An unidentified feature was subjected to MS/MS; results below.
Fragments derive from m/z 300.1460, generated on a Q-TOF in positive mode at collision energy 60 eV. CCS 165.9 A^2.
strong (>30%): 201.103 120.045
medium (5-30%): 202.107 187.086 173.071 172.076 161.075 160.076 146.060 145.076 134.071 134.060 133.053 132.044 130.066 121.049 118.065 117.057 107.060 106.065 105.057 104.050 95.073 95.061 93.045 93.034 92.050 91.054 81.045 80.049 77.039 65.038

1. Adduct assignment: [M+H]+
2. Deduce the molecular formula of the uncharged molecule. C15H17N5O2
3. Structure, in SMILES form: NC(=O)c1cncc(N2CCN(c3ccccc3O)CC2)n1
4. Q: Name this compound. 6-[4-(2-hydroxyphenyl)piperazin-1-yl]pyrazine-2-carboxamide
